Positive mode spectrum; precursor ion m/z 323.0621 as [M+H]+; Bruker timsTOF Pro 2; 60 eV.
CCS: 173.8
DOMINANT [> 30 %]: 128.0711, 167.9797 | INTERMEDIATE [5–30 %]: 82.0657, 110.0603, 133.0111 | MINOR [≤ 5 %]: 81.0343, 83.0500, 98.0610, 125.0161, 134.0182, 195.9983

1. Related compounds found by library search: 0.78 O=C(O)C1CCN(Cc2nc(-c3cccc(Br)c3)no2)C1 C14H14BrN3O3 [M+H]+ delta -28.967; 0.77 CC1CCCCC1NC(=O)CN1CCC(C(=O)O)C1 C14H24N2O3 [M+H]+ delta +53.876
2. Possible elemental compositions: C23H11Cl (-0.3 ppm), C15H15ClN2O2S (+1.7 ppm), C12H16ClFN2O3S (-1.8 ppm), C17H16Cl2O2 (+6.5 ppm), C18H11FN2OS (-8.7 ppm); 96 CHNOPSFCl formulas within 10 ppm
3. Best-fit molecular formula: C15H15ClN2O2S
4. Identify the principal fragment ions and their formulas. 128.0711 C6H10NO2+, 110.0603 C6H8NO+, 82.0657 C5H8N+
5. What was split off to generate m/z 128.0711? C9H6ClNS
6. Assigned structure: O=C(O)C1CCN(Cc2nc(-c3cccc(Cl)c3)cs2)C1
